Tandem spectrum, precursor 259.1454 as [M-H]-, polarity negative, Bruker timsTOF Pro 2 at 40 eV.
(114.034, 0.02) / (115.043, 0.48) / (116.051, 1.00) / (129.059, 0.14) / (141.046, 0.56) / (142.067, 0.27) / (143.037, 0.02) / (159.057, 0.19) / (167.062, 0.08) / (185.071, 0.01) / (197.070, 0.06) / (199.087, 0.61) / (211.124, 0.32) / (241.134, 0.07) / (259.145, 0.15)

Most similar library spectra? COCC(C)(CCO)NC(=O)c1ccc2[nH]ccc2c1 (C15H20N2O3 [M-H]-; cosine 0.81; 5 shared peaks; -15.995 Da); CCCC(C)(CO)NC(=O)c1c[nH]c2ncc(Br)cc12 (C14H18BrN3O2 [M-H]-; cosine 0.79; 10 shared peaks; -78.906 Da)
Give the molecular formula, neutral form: C15H20N2O2
Annotated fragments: 211.124 C14H15N2-, 199.087 C12H11N2O-, 141.046 C9H5N2-, 116.051 C8H6N-, 115.043 C8H5N-
Substance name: N-(1-hydroxy-2,3-dimethylbutan-2-yl)-1H-indole-5-carboxamide
Assigned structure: CC(C)C(C)(CO)NC(=O)c1ccc2[nH]ccc2c1
